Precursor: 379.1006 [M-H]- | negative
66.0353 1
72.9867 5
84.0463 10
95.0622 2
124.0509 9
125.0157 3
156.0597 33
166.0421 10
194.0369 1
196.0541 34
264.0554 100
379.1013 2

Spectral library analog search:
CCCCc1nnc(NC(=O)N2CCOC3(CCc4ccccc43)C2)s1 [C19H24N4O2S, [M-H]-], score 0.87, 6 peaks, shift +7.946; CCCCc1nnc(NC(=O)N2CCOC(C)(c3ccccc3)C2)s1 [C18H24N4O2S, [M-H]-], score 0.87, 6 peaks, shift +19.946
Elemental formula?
C17H21ClN4O2S
Ion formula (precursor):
C17H20ClN4O2S-
Annotated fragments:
196.0541 C10H11ClNO-, 166.0421 C9H9ClN-, 156.0597 C6H10N3S-, 125.0157 C7H6Cl-, 84.0463 C4H6NO-
Deduced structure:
CCCCc1nnc(NC(=O)N2CCOC(c3ccccc3Cl)C2)s1
Instrument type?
Bruker timsTOF Pro 2
Energy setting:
40 eV
Collision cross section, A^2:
199.2
